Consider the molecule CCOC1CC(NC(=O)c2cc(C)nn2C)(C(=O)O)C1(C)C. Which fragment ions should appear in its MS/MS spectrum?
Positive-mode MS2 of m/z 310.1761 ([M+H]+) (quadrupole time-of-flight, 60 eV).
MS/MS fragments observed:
+++, over 30%: 81.045,96.069
++, 5 to 30%: 123.056,95.061,164.082
+, up to 5%: 204.114,125.071,77.039,79.055,109.041,148.088,80.051,140.082,122.061
